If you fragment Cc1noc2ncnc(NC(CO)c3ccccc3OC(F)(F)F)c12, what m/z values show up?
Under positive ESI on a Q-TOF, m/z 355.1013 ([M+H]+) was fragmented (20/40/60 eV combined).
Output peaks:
79.0295 0.09
81.0452 0.06
82.0291 0.09
91.0546 0.83 (C7H7+)
107.0243 0.61
109.0450 0.04
119.0494 0.20 (C8H7O+)
124.0508 0.19
151.0617 1.00 (C6H7N4O+)
185.0410 0.07 (C9H7F2O2+)
311.0645 0.03
324.0589 0.04 (C14H9F3N3O3+)
355.1014 0.81 (C15H14F3N4O3+)
